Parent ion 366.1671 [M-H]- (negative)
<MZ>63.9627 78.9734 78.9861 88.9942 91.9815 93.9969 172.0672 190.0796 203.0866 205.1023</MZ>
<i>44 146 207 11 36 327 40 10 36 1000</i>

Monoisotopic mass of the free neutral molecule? 367.1741. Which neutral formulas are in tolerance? C13H21F4N7O (0.0 ppm), C15H27F2N3O3S (+0.7 ppm), C14H26FN3O7 (-3.0 ppm); 56 CHNOPSFCl formulas within 10 ppm. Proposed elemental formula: C15H27F2N3O3S. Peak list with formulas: 205.1023 C8H17N2O2S-, 93.9969 CH4NO2S-, 78.9861 CH3O2S-. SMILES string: CS(=O)(=O)NCCC1CCCCN1C(=O)NC1CCC(F)(F)CC1. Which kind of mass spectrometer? Bruker timsTOF Pro 2. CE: 60 eV. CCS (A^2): 181.3.
